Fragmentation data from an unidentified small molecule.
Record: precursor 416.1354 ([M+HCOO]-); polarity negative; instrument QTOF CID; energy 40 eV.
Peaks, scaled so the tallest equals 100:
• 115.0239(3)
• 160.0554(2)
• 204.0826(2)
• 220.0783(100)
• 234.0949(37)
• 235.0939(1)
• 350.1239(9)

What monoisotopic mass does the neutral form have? 371.1367. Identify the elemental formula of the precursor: C19H24F2NO5S-. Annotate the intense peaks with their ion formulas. 220.0783 C12H11FNO2-. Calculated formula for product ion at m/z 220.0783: C12H11FNO2-. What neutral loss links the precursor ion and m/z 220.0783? C7H13FO3S. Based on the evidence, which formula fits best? C18H23F2NO3S. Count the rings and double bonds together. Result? 7. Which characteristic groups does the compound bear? amide, alcohol, thioether, benzene ring, aryl fluoride. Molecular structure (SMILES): O=C(NCC1(O)CCSCC1)C1(c2ccc(F)cc2F)CCOCC1.
